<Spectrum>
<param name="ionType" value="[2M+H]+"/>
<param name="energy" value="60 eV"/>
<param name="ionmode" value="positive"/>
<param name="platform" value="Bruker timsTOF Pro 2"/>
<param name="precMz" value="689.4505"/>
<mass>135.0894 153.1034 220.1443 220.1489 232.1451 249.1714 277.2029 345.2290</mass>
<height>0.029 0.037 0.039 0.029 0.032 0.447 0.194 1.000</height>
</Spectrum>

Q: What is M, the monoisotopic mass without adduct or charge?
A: 344.2212
Q: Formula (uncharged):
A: C19H28N4O2
Q: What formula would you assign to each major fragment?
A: 345.2290 C19H29N4O2+; 277.2029 C15H25N4O+; 249.1714 C13H21N4O+; 232.1451 C13H18N3O+; 220.1443 C12H18N3O+; 153.1034 C8H13N2O+
Q: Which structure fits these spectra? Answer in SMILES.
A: Cn1cncc1C1CN(C(=O)CC2CCC2)CC1CNC(=O)C1CC1
